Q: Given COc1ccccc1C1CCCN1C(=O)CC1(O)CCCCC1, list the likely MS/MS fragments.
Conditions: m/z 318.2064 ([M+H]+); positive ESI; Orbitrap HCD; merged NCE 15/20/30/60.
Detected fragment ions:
strong (>30%): 70.0649 [C4H8N+] 161.0961 [C11H13O+] 192.1382 [C12H18NO+] 300.1959 [C19H26NO2+]
medium (5-30%): 91.0539 [C7H7+] 95.0853 [C7H11+] 119.0490 [C8H7O+] 121.0646 [C8H9O+] 146.0725 [C10H10O+] 178.1226 [C11H16NO+] 204.1019 [C12H14NO2+] 318.2064 [C19H28NO3+]
